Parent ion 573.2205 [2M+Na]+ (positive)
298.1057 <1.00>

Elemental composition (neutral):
C15H17NO4
Precursor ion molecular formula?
C30H34N2NaO8+
MS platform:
Bruker timsTOF Pro 2
Energy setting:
stepped 20/40/60 eV
CCS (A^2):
240.4
